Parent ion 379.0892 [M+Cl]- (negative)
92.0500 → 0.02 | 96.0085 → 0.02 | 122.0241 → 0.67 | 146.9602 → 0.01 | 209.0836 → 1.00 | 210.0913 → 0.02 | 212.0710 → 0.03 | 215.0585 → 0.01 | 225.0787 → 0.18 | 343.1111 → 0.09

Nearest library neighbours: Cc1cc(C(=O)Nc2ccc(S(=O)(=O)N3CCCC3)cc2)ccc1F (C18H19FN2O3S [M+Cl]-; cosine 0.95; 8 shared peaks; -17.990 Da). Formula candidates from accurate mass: C18H20N2O3S (+1.0 ppm), C14H23ClF2O5 (-1.2 ppm), C13H23F3N2OS2 (-1.7 ppm), C15H18F2N2O5 (+4.1 ppm); 41 CHNOPSFCl formulas within 5 ppm. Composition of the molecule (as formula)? C18H20N2O3S. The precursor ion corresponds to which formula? C18H20ClN2O3S-. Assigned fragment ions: 343.1111 C18H19N2O3S-. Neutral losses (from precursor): ClH (hydrogen chloride) to 343.1111. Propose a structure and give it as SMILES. Cc1cccc(C(=O)Nc2ccc(S(=O)(=O)N3CCCC3)cc2)c1. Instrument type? Orbitrap ID-X. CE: NCE 60%.
